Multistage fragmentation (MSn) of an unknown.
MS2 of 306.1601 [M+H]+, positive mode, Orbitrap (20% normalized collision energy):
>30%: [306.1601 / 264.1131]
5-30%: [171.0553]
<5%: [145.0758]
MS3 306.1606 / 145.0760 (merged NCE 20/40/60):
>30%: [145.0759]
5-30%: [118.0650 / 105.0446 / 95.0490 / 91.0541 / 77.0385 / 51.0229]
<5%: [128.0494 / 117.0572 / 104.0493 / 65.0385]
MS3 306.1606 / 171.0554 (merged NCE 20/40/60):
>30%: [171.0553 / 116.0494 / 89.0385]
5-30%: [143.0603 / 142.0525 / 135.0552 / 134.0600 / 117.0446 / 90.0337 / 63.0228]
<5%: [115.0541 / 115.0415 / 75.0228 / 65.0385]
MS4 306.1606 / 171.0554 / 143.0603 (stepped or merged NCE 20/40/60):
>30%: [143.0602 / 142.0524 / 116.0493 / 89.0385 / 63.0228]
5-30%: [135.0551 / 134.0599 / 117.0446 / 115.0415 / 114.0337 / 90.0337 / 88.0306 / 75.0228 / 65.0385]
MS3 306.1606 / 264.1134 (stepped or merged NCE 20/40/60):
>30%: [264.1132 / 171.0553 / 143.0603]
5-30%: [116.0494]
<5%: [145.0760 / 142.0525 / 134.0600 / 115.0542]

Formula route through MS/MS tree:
C19H20N3O+, minus C10H11NO gives C9H9N2+
C19H20N3O+, minus C9H13N gives C10H7N2O+, minus CO gives C9H7N2+
C19H20N3O+, minus C3H6 gives C16H14N3O+
Formula: C19H19N3O
Smiles: CC(C)c1cccc(NC(=O)c2ccc(-n3cccn3)cc2)c1
